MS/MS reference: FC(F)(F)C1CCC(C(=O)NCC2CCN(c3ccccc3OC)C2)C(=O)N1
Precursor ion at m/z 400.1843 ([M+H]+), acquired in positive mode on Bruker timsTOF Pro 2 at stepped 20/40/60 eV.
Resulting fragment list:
0-5%: m/z 84.0814 [C5H10N+],134.0602 [C8H8NO+],160.0762 [C10H10NO+],162.0916 [C10H12NO+],174.0915 [C11H12NO+],175.0991 [C11H13NO+],176.1071 [C11H14NO+],196.0585 [C7H9F3NO2+]
5-30%: m/z 120.0447 [C7H6NO+],121.0524 [C7H7NO+],136.0761 [C8H10NO+],188.1074 [C12H14NO+],190.1230 [C12H16NO+],194.0429 [C7H7F3NO2+]
30-100%: m/z 207.1494 [C12H19N2O+],233.1288 [C13H17N2O2+],400.1859 [C19H25F3N3O3+]
CCS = 188.4
